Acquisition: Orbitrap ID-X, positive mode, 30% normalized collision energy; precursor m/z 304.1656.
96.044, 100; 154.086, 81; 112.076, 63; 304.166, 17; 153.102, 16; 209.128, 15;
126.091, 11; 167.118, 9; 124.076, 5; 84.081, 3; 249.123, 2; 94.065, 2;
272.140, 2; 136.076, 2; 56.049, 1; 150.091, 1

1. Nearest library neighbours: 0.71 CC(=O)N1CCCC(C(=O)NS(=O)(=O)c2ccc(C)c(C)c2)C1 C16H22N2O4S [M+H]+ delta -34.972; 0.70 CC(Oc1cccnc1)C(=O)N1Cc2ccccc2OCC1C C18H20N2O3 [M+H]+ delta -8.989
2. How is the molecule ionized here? [M+H]+
3. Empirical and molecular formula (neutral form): C16H21N3O3
4. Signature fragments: 84.081 = tetrahydropyridinium (piperidine type)
5. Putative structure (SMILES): CC(=O)N1CCC(C(=O)N2CC(Oc3ccncc3)C2)CC1
